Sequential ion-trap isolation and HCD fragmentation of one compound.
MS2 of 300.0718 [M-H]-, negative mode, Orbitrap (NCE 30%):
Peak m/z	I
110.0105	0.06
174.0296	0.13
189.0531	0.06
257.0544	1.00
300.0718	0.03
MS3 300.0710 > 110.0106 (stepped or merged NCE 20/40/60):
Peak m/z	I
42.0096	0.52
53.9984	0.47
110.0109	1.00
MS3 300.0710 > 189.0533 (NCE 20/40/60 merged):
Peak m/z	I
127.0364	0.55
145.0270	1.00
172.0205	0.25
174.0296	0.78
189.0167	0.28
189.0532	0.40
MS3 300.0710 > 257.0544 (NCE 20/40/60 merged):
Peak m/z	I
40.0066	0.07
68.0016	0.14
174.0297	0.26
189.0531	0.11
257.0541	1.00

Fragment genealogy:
C11H9F3N5O2- -(C9H9F3O)-> C2N5O-
C11H9F3N5O2- -(C2HN5O)-> C9H8F3O-
Formula: C11H10F3N5O2
Top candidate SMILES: COC(C(=O)Nc1nn[nH]n1)c1ccccc1C(F)(F)F
